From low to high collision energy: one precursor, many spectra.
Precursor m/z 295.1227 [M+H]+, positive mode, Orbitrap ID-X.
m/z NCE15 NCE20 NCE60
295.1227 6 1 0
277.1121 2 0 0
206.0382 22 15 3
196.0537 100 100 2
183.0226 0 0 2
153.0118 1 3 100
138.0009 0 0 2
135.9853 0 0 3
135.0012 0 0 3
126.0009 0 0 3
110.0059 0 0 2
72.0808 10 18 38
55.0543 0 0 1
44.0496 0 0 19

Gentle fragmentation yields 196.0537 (C8H10N3OS+) as the main ion, while stronger fragmentation makes 153.0118 (C6H5N2OS+) the main ion.
Question: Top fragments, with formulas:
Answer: 206.0382 C9H8N3OS+; 196.0537 C8H10N3OS+; 153.0118 C6H5N2OS+; 72.0808 C4H10N+; 44.0496 C2H6N+
Question: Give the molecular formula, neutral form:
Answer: C13H18N4O2S
Question: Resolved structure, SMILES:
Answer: CCCC(N)C(=O)N(C)Cc1nc(=O)c2sccc2[nH]1
